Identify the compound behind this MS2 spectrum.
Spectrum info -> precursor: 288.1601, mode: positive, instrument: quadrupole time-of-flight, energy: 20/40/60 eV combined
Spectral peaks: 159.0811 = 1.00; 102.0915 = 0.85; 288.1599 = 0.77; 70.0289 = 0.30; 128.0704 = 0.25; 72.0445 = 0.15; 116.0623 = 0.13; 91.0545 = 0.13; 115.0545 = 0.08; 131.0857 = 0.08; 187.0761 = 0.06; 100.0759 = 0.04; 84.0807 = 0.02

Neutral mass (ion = [M+H]+): 288.1601 - 1.0073 = 287.1528 Da.
Tolerance 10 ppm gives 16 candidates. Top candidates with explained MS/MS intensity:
C8H23FN5O3P +2.0 ppm, 74%
C17H21NO3 +2.4 ppm, 92%
C11H22N5O2P +6.0 ppm, 89%
Chosen: C17H21NO3. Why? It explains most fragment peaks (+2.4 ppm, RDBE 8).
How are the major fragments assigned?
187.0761 C12H11O2+, loss of C5H11NO
159.0811 C11H11O+, loss of C6H11NO2
131.0857 C10H11+, loss of C7H11NO3
128.0704 C6H10NO2+, loss of C11H12O
116.0623 C9H8+, loss of C8H14NO3
115.0545 C9H7+, loss of C8H15NO3
102.0915 C5H12NO+, loss of C12H10O2
72.0445 C3H6NO+, loss of C14H16O2
70.0289 C3H4NO+, loss of C14H18O2
It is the C17H21NO3 compound drawn as Cc1ccc2c(CC(=O)N3CCOCC3C)coc2c1C.
No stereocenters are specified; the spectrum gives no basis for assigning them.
